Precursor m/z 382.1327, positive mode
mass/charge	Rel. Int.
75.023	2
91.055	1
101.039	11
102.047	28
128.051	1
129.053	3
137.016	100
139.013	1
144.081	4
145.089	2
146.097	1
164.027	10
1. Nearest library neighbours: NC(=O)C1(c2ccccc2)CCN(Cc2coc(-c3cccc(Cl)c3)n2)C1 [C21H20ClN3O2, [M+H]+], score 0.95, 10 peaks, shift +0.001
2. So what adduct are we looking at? [M+H]+
3. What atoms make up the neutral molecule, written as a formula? C21H20ClN3O2
4. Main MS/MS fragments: 164.027 C9H7ClN+; 102.047 C8H6+; 101.039 C8H5+
5. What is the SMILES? NC(=O)C1(c2ccccc2)CCN(Cc2coc(-c3ccc(Cl)cc3)n2)C1
6. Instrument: Bruker timsTOF Pro 2
7. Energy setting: 60 eV
8. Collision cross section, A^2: 194.7
